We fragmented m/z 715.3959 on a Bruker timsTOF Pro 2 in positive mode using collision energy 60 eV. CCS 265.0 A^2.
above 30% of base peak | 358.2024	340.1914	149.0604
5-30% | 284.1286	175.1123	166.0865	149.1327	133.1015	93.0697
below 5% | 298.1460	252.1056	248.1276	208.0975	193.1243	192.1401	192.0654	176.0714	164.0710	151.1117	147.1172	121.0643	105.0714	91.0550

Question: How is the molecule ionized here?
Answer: [2M+H]+
Question: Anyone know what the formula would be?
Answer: C21H27NO4
Question: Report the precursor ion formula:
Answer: C42H55N2O8+
Question: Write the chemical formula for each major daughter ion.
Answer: 358.2024 C21H28NO4+; 340.1914 C21H26NO3+; 284.1286 C17H18NO3+; 149.1327 C11H17+; 149.0604 C9H9O2+
Question: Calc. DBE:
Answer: 9
Question: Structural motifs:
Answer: ester; amide; alcohol; methoxy; benzene ring
Question: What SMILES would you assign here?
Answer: C1C2CC3(O)CC1CC(CC(=O)NCc1ccc(C(=O)OC)cc1)(C2)C3
